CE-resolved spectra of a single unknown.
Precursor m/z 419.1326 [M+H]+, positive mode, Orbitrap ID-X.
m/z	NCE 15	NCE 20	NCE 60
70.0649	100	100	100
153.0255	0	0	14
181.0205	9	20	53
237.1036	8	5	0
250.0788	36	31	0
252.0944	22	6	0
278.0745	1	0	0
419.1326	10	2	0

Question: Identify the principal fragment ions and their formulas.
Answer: 252.0944 C12H12F2N3O+, 250.0788 C12H10F2N3O+, 181.0205 C8H3F2N2O+, 153.0255 C7H3F2N2+, 70.0649 C4H8N+
Question: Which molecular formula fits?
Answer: C20H17F3N4O3
Question: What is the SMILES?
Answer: COc1ccc(NC(=O)N2CCCC2c2nc(-c3ccc(F)cc3F)no2)cc1F
